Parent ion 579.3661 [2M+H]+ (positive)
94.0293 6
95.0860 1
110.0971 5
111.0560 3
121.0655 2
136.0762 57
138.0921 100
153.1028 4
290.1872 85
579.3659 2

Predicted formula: C16H23N3O2. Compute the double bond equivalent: 7. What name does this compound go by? rac-N-[(3aR,7aS)-2-oxo-octahydro-1H-indol-3a-yl]-1-(propan-2-yl)-1H-pyrrole-2-carboxamide. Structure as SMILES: CC(C)n1cccc1C(=O)NC12CCCCC1NC(=O)C2. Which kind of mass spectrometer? Bruker timsTOF Pro 2. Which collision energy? 20/40/60 eV combined. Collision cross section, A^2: 233.3.
